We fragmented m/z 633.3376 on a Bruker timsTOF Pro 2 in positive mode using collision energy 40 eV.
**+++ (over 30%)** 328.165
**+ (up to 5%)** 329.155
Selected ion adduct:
[2M+Na]+
Mass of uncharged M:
305.1739
Top-ranked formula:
C16H23N3O3
